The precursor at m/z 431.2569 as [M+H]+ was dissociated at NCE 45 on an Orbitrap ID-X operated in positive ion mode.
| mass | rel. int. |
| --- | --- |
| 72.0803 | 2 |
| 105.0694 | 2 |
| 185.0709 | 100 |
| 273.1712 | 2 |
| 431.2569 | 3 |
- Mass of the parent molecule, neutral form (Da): 430.2481
- Molecular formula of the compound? C25H30N6O
- Assigned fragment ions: 185.0709 C11H9N2O+
- Canonical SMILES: Cc1c(C(=O)N2CC3CN(c4ccc(C(C)(C)C)nn4)CC3C2)cnn1-c1ccccc1
